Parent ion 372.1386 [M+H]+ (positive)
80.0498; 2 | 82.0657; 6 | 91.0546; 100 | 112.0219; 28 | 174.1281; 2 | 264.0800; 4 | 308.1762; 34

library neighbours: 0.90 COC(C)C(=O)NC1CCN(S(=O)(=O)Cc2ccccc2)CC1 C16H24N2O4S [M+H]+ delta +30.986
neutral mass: 371.1304
candidate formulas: C19H21N3O3S (+2.6 ppm), C12H18FN9O2S (+6.7 ppm), C20H22NO4P (+7.2 ppm); 93 CHNOPSFCl formulas within 10 ppm
formula: C19H21N3O3S
smiles: O=c1[nH]c2ccccc2n1C1CCN(S(=O)(=O)Cc2ccccc2)CC1
name: 1-(1-phenylmethanesulfonylpiperidin-4-yl)-2,3-dihydro-1H-1,3-benzodiazol-2-one
instrument: Bruker timsTOF Pro 2
collision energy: stepped 20/40/60 eV
ccs: 277.5
